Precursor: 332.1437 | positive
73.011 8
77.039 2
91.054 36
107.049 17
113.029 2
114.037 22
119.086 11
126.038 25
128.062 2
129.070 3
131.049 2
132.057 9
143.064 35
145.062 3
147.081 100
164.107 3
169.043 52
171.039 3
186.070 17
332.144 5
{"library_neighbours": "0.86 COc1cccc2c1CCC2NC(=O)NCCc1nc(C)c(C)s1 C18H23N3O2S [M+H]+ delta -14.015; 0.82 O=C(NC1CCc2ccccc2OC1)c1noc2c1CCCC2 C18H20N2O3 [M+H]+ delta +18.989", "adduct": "[M+H]+", "candidate_formulas": "C11H27Cl2N5S (0.0 ppm), C14H19F6NO (-2.0 ppm), C17H21N3O2S (+2.9 ppm), C15H23FNO4P (+4.7 ppm); 53 CHNOPSFCl formulas within 10 ppm", "formula": "C17H21N3O2S", "diagnostic_ions": "91.054 = benzyl/tropylium", "smiles": "Cc1cnc(CCNC(=O)NC2CCCOc3ccccc32)s1", "instrument": "Bruker timsTOF Pro 2", "collision_energy": "stepped 20/40/60 eV", "ccs": "179.9"}
